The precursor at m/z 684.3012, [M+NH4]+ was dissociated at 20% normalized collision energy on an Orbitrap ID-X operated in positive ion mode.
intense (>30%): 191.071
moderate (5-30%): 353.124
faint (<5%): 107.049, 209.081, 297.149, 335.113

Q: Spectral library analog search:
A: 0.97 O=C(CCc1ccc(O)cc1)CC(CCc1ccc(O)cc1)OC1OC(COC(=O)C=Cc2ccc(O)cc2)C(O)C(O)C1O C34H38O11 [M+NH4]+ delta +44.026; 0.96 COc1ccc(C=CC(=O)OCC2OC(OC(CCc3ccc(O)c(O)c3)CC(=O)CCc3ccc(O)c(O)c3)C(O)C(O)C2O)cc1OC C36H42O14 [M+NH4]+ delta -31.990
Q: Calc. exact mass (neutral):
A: 666.2676
Q: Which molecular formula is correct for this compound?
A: C36H42O12
Q: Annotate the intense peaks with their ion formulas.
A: 353.124 C17H21O8+; 191.071 C11H11O3+
Q: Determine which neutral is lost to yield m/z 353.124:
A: C19H25NO4
Q: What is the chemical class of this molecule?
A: Diarylheptanoids / Linear diarylheptanoids
Q: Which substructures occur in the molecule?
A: ester, ketone, phenol, alcohol, methoxy, glycoside, benzene ring
Q: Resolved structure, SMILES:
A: COc1ccc(C=CC(=O)OCC2OC(OC(CCc3ccc(O)cc3)CC(=O)CCc3ccc(O)cc3)C(O)C(O)C2O)cc1OC
